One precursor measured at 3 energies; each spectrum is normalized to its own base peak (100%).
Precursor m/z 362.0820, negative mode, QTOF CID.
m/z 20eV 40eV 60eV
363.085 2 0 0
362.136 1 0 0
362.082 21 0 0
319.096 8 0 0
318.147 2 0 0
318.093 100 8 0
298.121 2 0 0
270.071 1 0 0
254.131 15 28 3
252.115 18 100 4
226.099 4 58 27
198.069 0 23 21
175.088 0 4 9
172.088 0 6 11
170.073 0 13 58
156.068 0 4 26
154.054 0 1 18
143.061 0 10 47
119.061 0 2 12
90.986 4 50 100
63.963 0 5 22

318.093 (C15H16N3O3S-) is most intense at low collision energy but is overtaken by 90.986 (C2H3O2S-) at high collision energy.
{"adduct": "[M-H]-", "formula": "C16H17N3O5S", "smiles": "S1(=O)(=O)CCC(C(=O)NCc2cccc(-n3ccc(C(=O)O)n3)c2)C1", "name": "1-(3-{[(1,1-dioxo-1lambda6-thiolan-3-yl)formamido]methyl}phenyl)-1H-pyrazole-3-carboxylic acid"}
